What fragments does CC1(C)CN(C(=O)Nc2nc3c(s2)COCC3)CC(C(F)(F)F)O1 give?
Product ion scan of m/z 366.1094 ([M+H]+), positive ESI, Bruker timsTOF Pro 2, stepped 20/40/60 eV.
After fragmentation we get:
dominant: 153.012 [C6H5N2OS+] / 156.027 / 183.023 / 366.110 [C14H19F3N3O3S+]
intermediate: 74.004 / 138.016 [C4H3F3NO+] / 184.095 [C7H13F3NO+] / 185.019
minor: 88.019 / 154.048 [C5H7F3NO+] / 155.008 / 168.064 [C6H9F3NO+] / 210.074 [C8H11F3NO2+]
